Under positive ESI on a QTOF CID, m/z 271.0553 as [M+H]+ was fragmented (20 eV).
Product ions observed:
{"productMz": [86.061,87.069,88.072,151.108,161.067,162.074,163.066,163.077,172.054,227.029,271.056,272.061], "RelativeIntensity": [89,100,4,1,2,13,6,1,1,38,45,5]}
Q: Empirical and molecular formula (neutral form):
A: C11H11FN2O3S
Q: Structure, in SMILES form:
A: N#Cc1c(F)cccc1S(=O)(=O)N1CCOCC1
Q: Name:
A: 2-fluoro-6-(morpholine-4-sulfonyl)benzonitrile
